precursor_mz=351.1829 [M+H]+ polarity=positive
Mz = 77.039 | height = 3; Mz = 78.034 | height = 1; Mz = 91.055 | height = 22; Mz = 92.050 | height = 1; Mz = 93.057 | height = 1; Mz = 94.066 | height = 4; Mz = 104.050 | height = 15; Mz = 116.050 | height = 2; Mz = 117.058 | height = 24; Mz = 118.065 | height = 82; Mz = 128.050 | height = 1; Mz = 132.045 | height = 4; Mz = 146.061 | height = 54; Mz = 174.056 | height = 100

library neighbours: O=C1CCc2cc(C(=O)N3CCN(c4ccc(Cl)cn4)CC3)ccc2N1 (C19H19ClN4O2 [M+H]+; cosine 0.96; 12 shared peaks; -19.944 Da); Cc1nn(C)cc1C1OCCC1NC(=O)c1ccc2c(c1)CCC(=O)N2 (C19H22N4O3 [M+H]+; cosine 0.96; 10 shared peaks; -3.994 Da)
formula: C20H22N4O2
fragments: 174.056 C10H8NO2+, 146.061 C9H8NO+, 132.045 C8H6NO+, 118.065 C8H8N+, 117.058 C8H7N+, 104.050 C7H6N+, 94.066 C6H8N+, 91.055 C7H7+
groups: amide, lactam, tertiary amine, benzene ring, pyridine, piperazine
name: 6-{4-[(pyridin-3-yl)methyl]piperazine-1-carbonyl}-1,2,3,4-tetrahydroquinolin-2-one
smiles: O=C1CCc2cc(C(=O)N3CCN(Cc4cccnc4)CC3)ccc2N1
instrument: Bruker timsTOF Pro 2
collision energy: 60 eV
